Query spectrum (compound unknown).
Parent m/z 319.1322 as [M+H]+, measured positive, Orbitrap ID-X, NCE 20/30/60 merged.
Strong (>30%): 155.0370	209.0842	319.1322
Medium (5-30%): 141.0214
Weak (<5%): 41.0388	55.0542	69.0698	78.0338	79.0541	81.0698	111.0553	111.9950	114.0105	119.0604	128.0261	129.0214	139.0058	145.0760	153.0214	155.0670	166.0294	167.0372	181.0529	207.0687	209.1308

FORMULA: C16H19ClN4O
SMILES: Cc1cnc(OCC2CCCN(c3ccncc3Cl)C2)nc1
